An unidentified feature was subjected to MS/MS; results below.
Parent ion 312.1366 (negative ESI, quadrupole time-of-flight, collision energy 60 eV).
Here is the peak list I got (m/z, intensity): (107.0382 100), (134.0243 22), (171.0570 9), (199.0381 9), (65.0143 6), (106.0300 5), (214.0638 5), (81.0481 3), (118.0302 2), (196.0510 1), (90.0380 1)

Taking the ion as [M-H]-, the neutral mass is 312.1366 + 1.0073 = 313.1439 Da.
Within 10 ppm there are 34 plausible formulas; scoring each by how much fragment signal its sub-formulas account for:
C10H19N9OS +1.8 ppm, 92%
C17H19N3O3 +3.9 ppm, 98%
C11H20N7O2P +7.2 ppm, 91%
C10H16FN9O2 +8.9 ppm, 94%
Best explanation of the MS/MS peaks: C17H19N3O3 (+3.9 ppm, RDBE 10).
Fragment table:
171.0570 C10H7N2O-, loss of C7H11NO2
134.0243 C7H4NO2-, loss of C10H14N2O
107.0382 C6H5NO-, loss of C11H13N2O2
106.0300 C6H4NO-, loss of C11H14N2O2
65.0143 C3HN2-, loss of C14H17NO3
Cleaved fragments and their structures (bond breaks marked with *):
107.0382 *Nc1ccc(O*)cc1
106.0300 *Nc1ccc(O*)cc1
65.0143 *c1cnn(*)c1
These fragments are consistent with 4-(1-methyl-1H-pyrazole-4-amido)phenyl cyclopentanecarboxylate, C17H19N3O3 (Cn1cc(C(=O)Nc2ccc(OC(=O)C3CCCC3)cc2)cn1).
